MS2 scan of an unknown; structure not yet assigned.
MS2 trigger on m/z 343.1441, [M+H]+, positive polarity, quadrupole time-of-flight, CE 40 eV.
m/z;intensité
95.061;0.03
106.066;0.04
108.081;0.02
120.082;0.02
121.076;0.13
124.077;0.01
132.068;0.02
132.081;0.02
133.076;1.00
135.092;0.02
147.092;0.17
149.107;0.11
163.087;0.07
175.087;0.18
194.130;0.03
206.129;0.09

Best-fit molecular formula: C14H22N4O4S. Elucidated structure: CN1C(=O)CCC(CNS(=O)(=O)C2COC2)C1c1cnn(C)c1.
